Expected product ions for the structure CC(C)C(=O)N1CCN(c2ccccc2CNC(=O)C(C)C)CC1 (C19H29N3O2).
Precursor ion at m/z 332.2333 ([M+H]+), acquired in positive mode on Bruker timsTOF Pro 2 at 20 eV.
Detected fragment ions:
163.124 4
174.116 4
175.124 15
233.165 47
245.165 59
262.193 3
332.234 100
